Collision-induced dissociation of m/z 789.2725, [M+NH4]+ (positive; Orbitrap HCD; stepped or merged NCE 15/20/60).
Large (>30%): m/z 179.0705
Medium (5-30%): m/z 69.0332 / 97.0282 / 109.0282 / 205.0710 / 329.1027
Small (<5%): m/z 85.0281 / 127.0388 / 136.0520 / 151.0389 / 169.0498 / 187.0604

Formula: C37H41NO17
Write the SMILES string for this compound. COc1cc(C)c(C(=O)Oc2cc(C)c(C(=O)Oc3cc(C)c(C(=O)NC(C)C(=O)O)c(O)c3)c(OC3OC(CO)C(O)C(O)C3OC(C)=O)c2)c(OC)c1
Identified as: Amidepsine H
